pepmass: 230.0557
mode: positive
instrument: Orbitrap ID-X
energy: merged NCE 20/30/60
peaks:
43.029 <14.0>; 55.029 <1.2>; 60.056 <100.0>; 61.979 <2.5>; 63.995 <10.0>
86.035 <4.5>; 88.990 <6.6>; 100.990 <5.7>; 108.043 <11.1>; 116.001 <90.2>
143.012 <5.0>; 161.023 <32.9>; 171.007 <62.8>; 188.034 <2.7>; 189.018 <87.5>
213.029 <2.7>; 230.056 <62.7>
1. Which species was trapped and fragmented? [M+H]+
2. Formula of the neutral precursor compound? C6H8ClN7O
3. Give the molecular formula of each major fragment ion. 171.007 C5H4ClN4O+; 143.012 C4H4ClN4+; 108.043 C4H4N4+; 86.035 C2H4N3O+; 60.056 CH6N3+; 43.029 CH3N2+
4. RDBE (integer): 6
5. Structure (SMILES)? NC(N)=NC(=O)c1nc(Cl)c(N)nc1N
6. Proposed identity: Amiloride
